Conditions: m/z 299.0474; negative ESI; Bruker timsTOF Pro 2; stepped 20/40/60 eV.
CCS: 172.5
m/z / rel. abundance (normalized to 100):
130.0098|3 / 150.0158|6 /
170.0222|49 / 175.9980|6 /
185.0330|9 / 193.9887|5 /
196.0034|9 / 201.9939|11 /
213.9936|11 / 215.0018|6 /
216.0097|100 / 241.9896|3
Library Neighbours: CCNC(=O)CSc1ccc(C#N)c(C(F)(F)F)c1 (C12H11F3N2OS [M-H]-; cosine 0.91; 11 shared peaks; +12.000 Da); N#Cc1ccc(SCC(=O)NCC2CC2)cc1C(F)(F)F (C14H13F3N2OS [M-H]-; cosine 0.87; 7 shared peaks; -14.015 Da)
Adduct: [M-H]-
Neutral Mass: 300.0544
Candidate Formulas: C13H11F3N2OS (+0.9 ppm), C12H22Cl2S2 (+2.3 ppm), C16H10F2N2S (+4.7 ppm); 66 CHNOPSFCl formulas within 10 ppm
Formula: C13H11F3N2OS
Precursor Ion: C13H10F3N2OS-
Fragments: 216.0097 C9H5F3NS-; 213.9936 C9H3F3NS-; 170.0222 C8H3F3N-
Groups: amide, nitrile, thioether, benzene ring, trifluoromethyl
Smiles: C=CCNC(=O)CSc1ccc(C#N)c(C(F)(F)F)c1
